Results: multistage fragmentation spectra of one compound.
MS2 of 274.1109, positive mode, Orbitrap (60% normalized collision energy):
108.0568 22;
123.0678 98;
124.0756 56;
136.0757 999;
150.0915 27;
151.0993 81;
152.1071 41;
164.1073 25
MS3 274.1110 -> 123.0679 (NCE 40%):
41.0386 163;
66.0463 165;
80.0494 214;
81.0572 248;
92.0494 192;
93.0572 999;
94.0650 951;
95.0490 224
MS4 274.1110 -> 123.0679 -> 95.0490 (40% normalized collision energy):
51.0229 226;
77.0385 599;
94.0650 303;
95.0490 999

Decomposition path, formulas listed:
C12H20NO4S+ -(C5H11O3S)-> C7H9NO+ -(CH2N)-> C6H7O+
Q: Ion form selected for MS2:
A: [M+H]+
Q: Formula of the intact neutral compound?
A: C12H19NO4S
Q: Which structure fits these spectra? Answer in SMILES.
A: CCN(CCCS(=O)(=O)O)c1cccc(OC)c1
